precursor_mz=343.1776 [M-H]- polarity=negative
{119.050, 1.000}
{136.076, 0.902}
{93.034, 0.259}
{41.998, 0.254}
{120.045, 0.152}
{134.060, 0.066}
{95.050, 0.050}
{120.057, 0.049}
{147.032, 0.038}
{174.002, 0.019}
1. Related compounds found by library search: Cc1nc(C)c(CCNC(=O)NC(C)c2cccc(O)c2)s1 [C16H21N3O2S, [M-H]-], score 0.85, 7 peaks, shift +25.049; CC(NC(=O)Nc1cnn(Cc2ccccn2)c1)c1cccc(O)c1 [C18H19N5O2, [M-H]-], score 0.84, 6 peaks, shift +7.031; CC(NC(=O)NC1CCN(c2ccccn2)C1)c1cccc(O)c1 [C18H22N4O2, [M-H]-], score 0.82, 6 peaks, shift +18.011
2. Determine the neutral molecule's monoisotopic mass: 344.1848
3. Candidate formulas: C18H24N4O3 (+0.1 ppm), C15H28ClF3N2O (+1.9 ppm), C10H28N6O5S (+2.0 ppm), C13H27F3N4OS (-2.6 ppm), C13H24F4N4O2 (+3.9 ppm); 23 CHNOPSFCl formulas within 5 ppm
4. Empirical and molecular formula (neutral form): C18H24N4O3
5. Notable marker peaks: 41.998 = cyanate
6. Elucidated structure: Cc1c(C2OCCC2NC(=O)NC(C)c2cccc(O)c2)cnn1C
7. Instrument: Orbitrap ID-X
8. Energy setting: NCE 60%
